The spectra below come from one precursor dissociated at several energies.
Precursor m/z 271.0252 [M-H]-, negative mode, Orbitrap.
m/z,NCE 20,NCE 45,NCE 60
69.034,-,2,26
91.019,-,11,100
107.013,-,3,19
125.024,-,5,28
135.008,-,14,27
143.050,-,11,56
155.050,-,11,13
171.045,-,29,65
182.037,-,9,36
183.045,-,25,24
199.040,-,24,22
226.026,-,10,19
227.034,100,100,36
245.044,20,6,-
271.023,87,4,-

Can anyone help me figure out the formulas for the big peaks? 227.034 C13H7O4-, 226.026 C13H6O4-, 199.040 C12H7O3-, 183.045 C12H7O2-, 182.037 C12H6O2-. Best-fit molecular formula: C14H8O6. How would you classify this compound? Organoheterocyclic compounds > Benzopyrans > 1-benzopyrans. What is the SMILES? c1(=O)c2cc(O)ccc2oc2cc(C(=O)O)cc(O)c12. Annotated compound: 2,8-dihydroxy-9-oxo-9h-xanthene-6-carboxylic acid.
